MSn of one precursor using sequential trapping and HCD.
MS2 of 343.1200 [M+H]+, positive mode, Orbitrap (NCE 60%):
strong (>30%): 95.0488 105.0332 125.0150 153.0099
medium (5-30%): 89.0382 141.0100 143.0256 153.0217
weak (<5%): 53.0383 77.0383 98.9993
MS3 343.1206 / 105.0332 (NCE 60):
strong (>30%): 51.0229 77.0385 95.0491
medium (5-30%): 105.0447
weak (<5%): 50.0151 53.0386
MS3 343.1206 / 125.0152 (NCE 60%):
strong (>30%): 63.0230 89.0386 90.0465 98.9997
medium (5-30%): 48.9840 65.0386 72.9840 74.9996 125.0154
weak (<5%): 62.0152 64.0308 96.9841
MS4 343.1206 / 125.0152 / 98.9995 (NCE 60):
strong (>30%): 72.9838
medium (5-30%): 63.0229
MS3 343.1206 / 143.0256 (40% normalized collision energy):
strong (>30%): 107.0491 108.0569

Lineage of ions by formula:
C19H20ClN2O2+, minus C12H15ClN2O gives C7H5O+
C19H20ClN2O2+, minus C12H14N2O2 gives C7H6Cl+, minus C2H2 gives C5H4Cl+
Question: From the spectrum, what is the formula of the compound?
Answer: C19H19ClN2O2
Question: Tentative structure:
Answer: Cc1ccc(Cl)cc1C(=O)N1CCN(C(=O)c2ccccc2)CC1
